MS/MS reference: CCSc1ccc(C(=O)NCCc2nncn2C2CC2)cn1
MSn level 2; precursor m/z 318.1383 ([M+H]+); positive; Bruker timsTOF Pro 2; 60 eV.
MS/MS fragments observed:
5-30% at m/z 77.039, 82.996, 104.050, 105.058, 136.088, 166.033.
>30% at m/z 110.006, 138.001.
